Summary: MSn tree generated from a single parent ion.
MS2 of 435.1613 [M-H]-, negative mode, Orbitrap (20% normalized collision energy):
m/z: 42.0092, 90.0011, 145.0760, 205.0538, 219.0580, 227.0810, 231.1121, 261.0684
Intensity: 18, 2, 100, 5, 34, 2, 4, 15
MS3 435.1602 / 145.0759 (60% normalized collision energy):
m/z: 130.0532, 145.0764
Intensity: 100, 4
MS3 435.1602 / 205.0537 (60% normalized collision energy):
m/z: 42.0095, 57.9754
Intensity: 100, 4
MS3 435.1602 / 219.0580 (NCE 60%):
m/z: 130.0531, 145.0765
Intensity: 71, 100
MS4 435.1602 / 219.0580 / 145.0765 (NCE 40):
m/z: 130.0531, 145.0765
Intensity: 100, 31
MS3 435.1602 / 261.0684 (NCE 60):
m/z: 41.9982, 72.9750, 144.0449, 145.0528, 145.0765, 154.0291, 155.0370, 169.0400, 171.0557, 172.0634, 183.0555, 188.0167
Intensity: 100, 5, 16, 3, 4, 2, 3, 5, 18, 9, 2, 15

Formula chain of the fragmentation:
C22H23N6O2S-, minus C13H14NO2 gives C9H9N5S-, minus N3S gives C9H9N2-
- Candidate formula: C22H24N6O2S
- What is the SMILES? CCc1ccccc1-n1nnnc1SCC(=O)NCCc1c[nH]c2cc(OC)ccc12
